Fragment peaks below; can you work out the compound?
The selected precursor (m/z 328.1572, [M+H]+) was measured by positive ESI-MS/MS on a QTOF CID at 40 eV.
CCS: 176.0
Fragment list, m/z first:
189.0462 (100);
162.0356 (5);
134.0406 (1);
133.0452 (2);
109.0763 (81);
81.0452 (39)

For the [M+H]+ case the neutral comes to 328.1572 - 1.0073 = 327.1499 Da.
There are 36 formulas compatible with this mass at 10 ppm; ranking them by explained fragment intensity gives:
C17H18FN5O +1.2 ppm, 100%
C15H23FN3O2P -3.9 ppm, 100%
C12H21N7O2S +6.7 ppm, 100%
Explained-intensity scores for C17H18FN5O and C12H21N7O2S are indistinguishable; the molecular formula is C17H18FN5O (+1.2 ppm, RDBE 11).
Annotated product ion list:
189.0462 C10H6FN2O+, loss of C7H13N3
109.0763 C6H9N2+, loss of C11H10FN3O
81.0452 C4H5N2+, loss of C13H14FN3O
Substructure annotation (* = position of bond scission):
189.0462 *C(=O)c1c[nH]nc1-c1ccccc1F
109.0763 *Cc1cnn(CC)c1
These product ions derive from CCn1cc(CN(C)C(=O)c2c[nH]nc2-c2ccccc2F)cn1, molecular formula C17H18FN5O.
